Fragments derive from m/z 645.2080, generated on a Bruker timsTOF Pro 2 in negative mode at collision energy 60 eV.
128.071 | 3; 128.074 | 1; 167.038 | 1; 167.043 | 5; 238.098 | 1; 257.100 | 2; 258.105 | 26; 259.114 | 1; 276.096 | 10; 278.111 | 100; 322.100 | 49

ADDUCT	[2M-H]-
FORMULA	C15H15F2N3O3
GROUPS	carboxylic acid, amide, benzene ring, piperidine, imidazole
SMILES	O=C(O)C1CCCCN1C(=O)c1ccc2[nH]c(C(F)F)nc2c1
